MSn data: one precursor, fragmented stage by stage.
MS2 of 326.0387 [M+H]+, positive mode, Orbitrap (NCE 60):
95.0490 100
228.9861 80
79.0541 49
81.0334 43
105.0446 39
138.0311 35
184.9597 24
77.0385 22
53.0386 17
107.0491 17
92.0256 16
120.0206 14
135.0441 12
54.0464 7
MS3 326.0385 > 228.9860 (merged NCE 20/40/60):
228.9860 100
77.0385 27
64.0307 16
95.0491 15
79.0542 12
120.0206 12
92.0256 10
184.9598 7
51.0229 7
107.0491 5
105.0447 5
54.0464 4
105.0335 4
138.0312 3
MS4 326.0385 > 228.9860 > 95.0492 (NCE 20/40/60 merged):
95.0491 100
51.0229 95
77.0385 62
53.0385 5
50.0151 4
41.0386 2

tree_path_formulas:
C14H17BrNO3+ -(C5H7NO)-> C9H10BrO2+ -(C3H3BrO)-> C6H7O+
1. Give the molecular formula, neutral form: C14H16BrNO3
2. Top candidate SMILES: COc1cc(CNCc2ccco2)cc(Br)c1OC
